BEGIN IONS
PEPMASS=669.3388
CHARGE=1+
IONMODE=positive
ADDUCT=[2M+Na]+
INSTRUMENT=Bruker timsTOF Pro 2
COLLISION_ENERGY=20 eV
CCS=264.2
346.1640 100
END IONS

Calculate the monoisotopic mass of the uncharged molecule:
323.1746
Molecular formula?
C18H21N5O
What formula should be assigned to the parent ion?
C36H42N10NaO2+
How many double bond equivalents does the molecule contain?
11
